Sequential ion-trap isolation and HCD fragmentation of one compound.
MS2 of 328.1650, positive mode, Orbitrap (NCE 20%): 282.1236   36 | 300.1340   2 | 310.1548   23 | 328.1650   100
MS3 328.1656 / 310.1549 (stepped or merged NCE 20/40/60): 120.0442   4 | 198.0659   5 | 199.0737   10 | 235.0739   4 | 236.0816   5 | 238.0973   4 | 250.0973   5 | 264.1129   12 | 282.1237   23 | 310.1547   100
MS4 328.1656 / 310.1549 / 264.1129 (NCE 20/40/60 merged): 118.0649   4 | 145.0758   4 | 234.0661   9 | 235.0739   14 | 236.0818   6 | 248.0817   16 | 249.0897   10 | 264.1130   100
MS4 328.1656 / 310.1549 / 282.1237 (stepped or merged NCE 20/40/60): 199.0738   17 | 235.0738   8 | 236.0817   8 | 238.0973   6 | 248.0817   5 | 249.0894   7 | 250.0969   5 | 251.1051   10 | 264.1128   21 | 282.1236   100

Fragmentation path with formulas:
C18H22N3O3+, minus H2O gives C18H20N3O2+, minus C2H6O gives C16H14N3O+
C18H22N3O3+, minus H2O gives C18H20N3O2+, minus C2H4 gives C16H16N3O2+
Ion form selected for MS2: [M+H]+. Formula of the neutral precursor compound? C18H21N3O3. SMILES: CCOc1ccccc1NC(=O)c1cc(C2CCOCC2)ncn1.
